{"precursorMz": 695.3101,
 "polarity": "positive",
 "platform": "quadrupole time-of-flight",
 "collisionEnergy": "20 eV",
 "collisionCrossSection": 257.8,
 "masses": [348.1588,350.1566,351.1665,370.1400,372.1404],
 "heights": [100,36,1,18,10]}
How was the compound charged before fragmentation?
[2M+H]+
Mass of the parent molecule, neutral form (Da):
347.1513
Which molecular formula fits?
C17H22ClN5O
Assign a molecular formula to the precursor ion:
C34H45Cl2N10O2+
